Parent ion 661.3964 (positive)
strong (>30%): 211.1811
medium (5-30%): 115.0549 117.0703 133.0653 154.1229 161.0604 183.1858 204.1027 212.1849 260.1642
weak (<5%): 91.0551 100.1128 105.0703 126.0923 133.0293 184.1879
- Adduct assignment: [2M+H]+
- Empirical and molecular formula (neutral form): C19H26N2O3
- Determine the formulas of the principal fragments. 260.1642 C16H22NO2+, 161.0604 C10H9O2+, 117.0703 C9H9+
- Groups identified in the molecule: amide, lactam, benzene ring, piperazine
- So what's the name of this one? 4-(2-cyclopropoxybenzoyl)-3-methyl-1-(2-methylpropyl)piperazin-2-one
- What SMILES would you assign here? CC(C)CN1CCN(C(=O)c2ccccc2OC2CC2)C(C)C1=O
- Instrument: Bruker timsTOF Pro 2
- Energy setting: 60 eV
- CCS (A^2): 256.4
